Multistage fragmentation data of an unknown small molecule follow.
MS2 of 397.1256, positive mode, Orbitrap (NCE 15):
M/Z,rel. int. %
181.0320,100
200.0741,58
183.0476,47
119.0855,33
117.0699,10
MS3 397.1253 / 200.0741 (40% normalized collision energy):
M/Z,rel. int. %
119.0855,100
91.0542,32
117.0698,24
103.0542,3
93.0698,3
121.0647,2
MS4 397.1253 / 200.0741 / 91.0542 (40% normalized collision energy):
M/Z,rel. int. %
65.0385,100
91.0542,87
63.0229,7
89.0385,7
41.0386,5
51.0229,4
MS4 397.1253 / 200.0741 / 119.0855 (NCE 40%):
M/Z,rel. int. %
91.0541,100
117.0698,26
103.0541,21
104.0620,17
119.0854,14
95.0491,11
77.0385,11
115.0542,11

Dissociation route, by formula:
C18H25N2O4S2+, minus C9H11NO2S gives C9H14NO2S+, minus C2H7NO2S gives C7H7+
C18H25N2O4S2+, minus C9H11NO2S gives C9H14NO2S+, minus H3NO2S gives C9H11+
Give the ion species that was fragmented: [M+NH4]+. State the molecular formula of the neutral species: C18H21NO4S2. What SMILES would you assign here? Cc1ccc(CCS(=O)(=O)NC2CS(=O)(=O)Cc3ccccc32)cc1.
